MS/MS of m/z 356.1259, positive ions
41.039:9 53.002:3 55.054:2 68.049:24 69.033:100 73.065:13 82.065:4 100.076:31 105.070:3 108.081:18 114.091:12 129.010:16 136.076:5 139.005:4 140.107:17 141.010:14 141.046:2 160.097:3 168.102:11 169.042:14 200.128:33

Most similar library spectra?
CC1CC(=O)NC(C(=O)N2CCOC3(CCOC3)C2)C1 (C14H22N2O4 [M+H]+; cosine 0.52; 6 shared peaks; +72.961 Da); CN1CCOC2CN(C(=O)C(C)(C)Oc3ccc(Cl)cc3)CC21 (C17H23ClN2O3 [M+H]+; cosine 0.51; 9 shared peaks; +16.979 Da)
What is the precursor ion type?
[M+H]+
What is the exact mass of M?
355.1187
Possible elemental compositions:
C17H22ClNO5 (-0.1 ppm), C16H14FN7O2 (-1.9 ppm), C10H19ClFN7O4 (+4.3 ppm); 42 CHNOPSFCl formulas within 5 ppm
Best-fit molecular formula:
C17H22ClNO5
What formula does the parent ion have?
C17H23ClNO5+
How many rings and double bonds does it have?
7
Which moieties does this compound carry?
ester; amide; methoxy; benzene ring; pyrrolidine; aryl chloride
SMILES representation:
COC(=O)C1CC(OC)CN1C(=O)C(C)(C)Oc1ccc(Cl)cc1
Assigned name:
methyl 1-(2-(4-chlorophenoxy)-2-methylpropanoyl)-4-methoxypyrrolidine-2-carboxylate
Instrument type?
Orbitrap ID-X
Collision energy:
60% (normalized)
